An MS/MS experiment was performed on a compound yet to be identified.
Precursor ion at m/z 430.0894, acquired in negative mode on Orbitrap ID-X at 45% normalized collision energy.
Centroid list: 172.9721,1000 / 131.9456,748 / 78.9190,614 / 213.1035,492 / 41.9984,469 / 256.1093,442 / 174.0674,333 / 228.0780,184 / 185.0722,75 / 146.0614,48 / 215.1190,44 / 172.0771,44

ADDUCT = [M-H]-
NEUTRAL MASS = 431.0957
PRECURSOR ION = C19H21BrN5O2-
FRAGMENTS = 213.1035 C13H13N2O-, 172.9721 C5H6BrN2-, 78.9190 Br-
DIAGNOSTIC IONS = 78.9190 = bromide, 41.9984 = cyanate
FORMULA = C19H22BrN5O2
RDBE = 11
GROUPS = amide, benzene ring, pyrazole, aryl bromide
SMILES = CC(=NNC(=O)c1c(Br)c(C)nn1C)c1cccc(NC(=O)C2CCC2)c1
